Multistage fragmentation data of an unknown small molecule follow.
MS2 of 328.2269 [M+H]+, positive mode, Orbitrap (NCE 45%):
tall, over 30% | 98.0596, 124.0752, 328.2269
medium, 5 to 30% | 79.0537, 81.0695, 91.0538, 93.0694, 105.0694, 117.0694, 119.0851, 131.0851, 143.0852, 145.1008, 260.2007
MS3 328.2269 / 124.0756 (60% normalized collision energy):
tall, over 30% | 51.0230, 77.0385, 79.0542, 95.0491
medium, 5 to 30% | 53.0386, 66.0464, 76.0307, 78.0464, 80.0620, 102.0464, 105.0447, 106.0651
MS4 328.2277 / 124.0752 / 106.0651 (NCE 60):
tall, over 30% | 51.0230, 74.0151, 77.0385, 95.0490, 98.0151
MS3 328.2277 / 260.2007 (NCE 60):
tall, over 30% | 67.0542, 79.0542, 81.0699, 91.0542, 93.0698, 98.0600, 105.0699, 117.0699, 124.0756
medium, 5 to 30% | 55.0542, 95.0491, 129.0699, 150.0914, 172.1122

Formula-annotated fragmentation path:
C21H30NO2+, minus C14H20O gives C7H10NO+, minus H2O gives C7H8N+
C21H30NO2+, minus C4H4O gives C17H26NO+
{"formula": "C21H29NO2", "class": "Lipids and lipid-like molecules > Steroids and steroid derivatives > Estrane steroids", "smiles": "C#CC1(O)CCC2C3CCC4=CC(=NO)CCC4C3CCC21CC", "name": "Norelgestromin"}
